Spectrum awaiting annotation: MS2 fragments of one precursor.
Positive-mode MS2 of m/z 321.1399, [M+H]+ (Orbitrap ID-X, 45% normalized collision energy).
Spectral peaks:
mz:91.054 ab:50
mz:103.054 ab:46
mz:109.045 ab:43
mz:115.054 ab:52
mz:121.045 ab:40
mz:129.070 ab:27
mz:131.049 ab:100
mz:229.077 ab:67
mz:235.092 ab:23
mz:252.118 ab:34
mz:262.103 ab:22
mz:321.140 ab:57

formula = C20H17FN2O
smiles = Cc1noc2c1N=C(c1ccc(F)cc1)CC(c1ccccc1)C2
